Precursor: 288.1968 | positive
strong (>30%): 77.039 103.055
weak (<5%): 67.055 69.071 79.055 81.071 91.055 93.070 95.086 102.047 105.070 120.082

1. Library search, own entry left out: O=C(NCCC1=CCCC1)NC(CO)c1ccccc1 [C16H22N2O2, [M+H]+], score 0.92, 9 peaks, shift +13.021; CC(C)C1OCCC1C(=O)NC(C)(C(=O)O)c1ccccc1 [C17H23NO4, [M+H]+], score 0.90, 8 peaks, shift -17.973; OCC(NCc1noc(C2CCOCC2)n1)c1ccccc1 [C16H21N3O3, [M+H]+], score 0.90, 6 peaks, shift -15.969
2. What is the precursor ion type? [M+H-CH3OH]+
3. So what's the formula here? C19H29NO3
4. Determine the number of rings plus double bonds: 6
5. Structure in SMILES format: COC(C)(C(=O)NCC1CCCOC1C(C)C)c1ccccc1
6. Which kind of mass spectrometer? Bruker timsTOF Pro 2
7. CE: 60 eV
